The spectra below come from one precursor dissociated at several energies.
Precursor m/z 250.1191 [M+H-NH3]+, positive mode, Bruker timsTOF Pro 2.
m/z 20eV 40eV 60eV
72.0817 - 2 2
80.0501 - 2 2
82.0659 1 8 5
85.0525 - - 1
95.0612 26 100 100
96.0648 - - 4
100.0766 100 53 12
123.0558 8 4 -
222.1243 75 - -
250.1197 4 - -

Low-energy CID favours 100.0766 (C5H10NO+), whereas high-energy CID favours 95.0612 (C5H7N2+).
Neutral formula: C12H18N4O3
Compound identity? (2R,3S)-2-methyl-4-[2-(1-methyl-1H-pyrazol-4-yl)acetyl]morpholine-3-carboxamide
Enter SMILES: CC1OCCN(C(=O)Cc2cnn(C)c2)C1C(N)=O
